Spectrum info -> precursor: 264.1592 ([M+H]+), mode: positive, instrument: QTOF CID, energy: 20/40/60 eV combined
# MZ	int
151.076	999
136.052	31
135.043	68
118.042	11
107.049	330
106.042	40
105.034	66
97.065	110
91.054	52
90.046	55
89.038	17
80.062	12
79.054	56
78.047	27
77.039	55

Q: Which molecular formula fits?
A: C15H21NO3
Q: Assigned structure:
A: COc1ccc(CNC(=O)C2CC2(C)C)cc1OC
Q: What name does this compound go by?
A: (1S)-N-[(3,4-dimethoxyphenyl)methyl]-2,2-dimethylcyclopropane-1-carboxamide
